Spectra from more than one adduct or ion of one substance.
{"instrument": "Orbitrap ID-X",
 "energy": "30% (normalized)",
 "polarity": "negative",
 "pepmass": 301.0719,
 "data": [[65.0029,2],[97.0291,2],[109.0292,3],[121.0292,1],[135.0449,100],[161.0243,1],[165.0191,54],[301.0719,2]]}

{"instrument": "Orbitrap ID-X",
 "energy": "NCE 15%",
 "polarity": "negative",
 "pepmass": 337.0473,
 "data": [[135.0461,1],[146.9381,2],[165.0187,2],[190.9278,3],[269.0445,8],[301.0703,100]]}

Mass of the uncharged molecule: 302.0792 from 301.0719 as [M-H]-, 302.0779 from 337.0473 as [M+Cl]-.
formula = C16H14O6
fragments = from the [M-H]- precursor, 165.0191 C8H5O4-; 135.0449 C8H7O2-; 109.0292 C6H5O2-
class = Phenylpropanoids and polyketides > Flavonoids > O-methylated flavonoids
np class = Shikimates and Phenylpropanoids > Flavonoids
smiles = O(C)c1cc(O)c2c(c1)OC(c1cc(O)cc(O)c1)CC2=O
name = Blumeatin
reported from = Vitex agnus-castus, Dodonaea viscosa
